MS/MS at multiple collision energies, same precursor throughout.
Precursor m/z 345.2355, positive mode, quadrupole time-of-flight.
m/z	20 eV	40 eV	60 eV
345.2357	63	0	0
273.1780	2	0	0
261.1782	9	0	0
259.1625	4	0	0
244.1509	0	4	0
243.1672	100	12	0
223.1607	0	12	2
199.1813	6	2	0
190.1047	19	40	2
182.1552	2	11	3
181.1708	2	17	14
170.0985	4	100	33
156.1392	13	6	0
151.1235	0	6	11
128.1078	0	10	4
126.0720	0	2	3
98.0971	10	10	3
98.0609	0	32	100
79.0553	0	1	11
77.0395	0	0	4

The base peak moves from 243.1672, C13H21F2N2+, at the lowest energy to 98.0609, C5H8NO+, at the highest.
ADDUCT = [M+H]+
FRAGMENTS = 243.1672 C13H21F2N2+, 223.1607 C13H20FN2+, 190.1047 C9H14F2NO+, 182.1552 C11H20NO+, 181.1708 C11H21N2+, 156.1392 C9H18NO+, 151.1235 C9H15N2+, 98.0971 C6H12N+
FORMULA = C18H30F2N2O2
SMILES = CC(C)(C)C(=O)N1CCN(C(=O)C2CCC(F)(F)CC2)C(C)(C)C1
NAME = 1-[4-(4,4-difluorocyclohexanecarbonyl)-3,3-dimethylpiperazin-1-yl]-2,2-dimethylpropan-1-one
